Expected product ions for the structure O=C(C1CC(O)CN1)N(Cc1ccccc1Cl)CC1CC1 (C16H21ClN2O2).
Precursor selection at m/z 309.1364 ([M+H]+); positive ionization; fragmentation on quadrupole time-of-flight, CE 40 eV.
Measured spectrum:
strong (>30%): 86.0612 [C4H8NO+] 125.0161 [C7H6Cl+]
medium (5-30%): 68.0509 [C4H6N+] 142.0422 [C7H9ClN+] 196.0893 [C11H15ClN+]
weak (<5%): 140.1073 [C8H14NO+] 154.0424 [C8H9ClN+]
